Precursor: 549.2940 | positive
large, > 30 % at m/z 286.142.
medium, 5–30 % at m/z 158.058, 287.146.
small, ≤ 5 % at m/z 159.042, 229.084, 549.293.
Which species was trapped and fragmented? [2M+Na]+
State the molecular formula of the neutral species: C15H21NO3
Major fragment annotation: 286.142 C15H21NNaO3+; 158.058 C8H9NNaO+
Annotated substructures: carboxylic acid, amide, benzene ring
Structure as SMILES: Cc1cccc(C(=O)NC(C)(C)C(C)(C)C(=O)O)c1
Which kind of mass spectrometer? Bruker timsTOF Pro 2
Energy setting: 20/40/60 eV combined
Collision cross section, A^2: 232.0
